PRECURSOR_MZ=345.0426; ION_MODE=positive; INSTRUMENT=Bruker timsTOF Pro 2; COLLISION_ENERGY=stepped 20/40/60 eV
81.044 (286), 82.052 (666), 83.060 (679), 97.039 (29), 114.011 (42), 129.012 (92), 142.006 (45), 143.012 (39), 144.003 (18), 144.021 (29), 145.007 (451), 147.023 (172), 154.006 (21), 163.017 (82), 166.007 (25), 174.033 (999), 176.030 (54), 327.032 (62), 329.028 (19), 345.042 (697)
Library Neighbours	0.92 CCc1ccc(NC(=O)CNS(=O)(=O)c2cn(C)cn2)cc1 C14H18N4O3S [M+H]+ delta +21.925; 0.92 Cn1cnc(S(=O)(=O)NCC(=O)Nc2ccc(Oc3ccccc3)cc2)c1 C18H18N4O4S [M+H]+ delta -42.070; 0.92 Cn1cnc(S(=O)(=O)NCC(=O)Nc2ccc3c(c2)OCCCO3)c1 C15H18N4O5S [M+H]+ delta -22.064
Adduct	[M+H]+
Formula	C12H13ClN4O4S
Fragments	327.032 C12H12ClN4O3S+, 174.033 C5H8N3O2S+, 147.023 C4H7N2O2S+, 145.007 C4H5N2O2S+, 129.012 C4H5N2OS+, 83.060 C4H7N2+, 82.052 C4H6N2+, 81.044 C4H5N2+
Smiles	Cn1cnc(S(=O)(=O)NCC(=O)Nc2ccc(Cl)cc2O)c1
